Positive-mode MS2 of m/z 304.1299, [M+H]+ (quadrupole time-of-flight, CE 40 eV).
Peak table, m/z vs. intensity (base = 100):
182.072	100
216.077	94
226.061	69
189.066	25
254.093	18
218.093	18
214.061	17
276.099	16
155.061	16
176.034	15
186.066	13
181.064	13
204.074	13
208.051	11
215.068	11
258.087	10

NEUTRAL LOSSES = C4H8O2 (C4H8O2) to 216.077
FORMULA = C15H17N3O4
RDBE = 9
GROUPS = ester, amide, methoxy, benzene ring, imidazole
SMILES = CCOC(=O)c1ccc(-n2ccnc2)c(NC(=O)COC)c1
